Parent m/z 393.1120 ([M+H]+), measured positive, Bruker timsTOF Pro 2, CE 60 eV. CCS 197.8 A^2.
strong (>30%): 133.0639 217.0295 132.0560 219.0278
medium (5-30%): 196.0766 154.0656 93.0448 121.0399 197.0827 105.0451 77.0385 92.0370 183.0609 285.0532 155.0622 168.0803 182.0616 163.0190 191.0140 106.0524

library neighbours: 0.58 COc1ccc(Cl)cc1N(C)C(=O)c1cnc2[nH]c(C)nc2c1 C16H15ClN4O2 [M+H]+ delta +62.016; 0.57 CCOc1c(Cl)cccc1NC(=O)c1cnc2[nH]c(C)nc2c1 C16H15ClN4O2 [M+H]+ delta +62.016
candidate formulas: C21H17ClN4O2 (+1.8 ppm), C12H21F4N4O2PS (-3.0 ppm), C17H15F3N6S (+4.1 ppm), C15H22Cl2N4O4 (+7.4 ppm); 179 CHNOPSFCl formulas within 10 ppm
formula: C21H17ClN4O2
fragments: 285.0532 C14H10ClN4O+, 196.0766 C13H10NO+, 168.0803 C12H10N+, 132.0560 C7H6N3+, 77.0385 C6H5+
diagnostic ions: 77.0385 = phenyl
rdbe: 15
groups: amide, benzene ring, pyridine, aryl chloride
smiles: Cc1ccc(Oc2ccc(Cl)cc2NC(=O)c2ccc3nnc(C)n3c2)cc1
